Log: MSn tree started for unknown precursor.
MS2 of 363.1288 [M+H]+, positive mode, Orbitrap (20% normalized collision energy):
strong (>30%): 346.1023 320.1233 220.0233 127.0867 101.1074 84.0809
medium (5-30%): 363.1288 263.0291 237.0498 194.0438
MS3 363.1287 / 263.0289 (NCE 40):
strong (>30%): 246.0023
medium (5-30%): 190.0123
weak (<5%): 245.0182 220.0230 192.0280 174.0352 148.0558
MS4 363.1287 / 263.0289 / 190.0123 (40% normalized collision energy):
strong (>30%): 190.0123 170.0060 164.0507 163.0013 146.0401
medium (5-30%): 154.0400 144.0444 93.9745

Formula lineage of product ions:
C17H20FN4O2S+, minus C5H12N2 gives C12H8FN2O2S+, minus C2H3NO2 gives C10H5FNS+
- Empirical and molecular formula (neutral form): C17H19FN4O2S
- Class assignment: Thiophenes / Thiophene carboxylic acids and derivatives
- Compound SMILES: NC(=O)Nc1cc(-c2cccc(F)c2)sc1C(=O)NC1CCCNC1
